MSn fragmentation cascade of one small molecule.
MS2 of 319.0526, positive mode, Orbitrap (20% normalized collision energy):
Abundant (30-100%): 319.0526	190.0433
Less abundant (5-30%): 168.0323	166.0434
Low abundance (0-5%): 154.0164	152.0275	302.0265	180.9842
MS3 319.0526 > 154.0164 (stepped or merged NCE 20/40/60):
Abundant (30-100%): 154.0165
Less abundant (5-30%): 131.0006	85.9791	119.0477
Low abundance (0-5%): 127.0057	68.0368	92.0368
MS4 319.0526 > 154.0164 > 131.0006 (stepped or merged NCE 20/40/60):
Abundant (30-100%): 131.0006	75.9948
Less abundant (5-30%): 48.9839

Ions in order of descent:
C13H12ClN6S+ -(C7H7N3S)-> C6H5ClN3+
1. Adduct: [M+H]+
2. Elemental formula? C13H11ClN6S
3. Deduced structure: Clc1cnc(NC2CN(c3ncnc4ccsc34)C2)nc1
